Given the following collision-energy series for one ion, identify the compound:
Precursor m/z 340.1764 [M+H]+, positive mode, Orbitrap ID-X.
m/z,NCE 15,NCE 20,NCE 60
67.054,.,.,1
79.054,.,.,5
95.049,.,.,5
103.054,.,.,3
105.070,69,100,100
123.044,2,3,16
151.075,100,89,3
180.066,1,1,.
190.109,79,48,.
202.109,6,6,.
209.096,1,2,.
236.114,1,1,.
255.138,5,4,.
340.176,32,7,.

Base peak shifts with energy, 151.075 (C9H11O2+) first, then 105.070 (C8H9+) at the top of the ramp.
Formula	C18H21N5O2
Smiles	O(Cc1ccc(C)cc1)c1c(CNc2nn[nH]n2)cccc1OCC
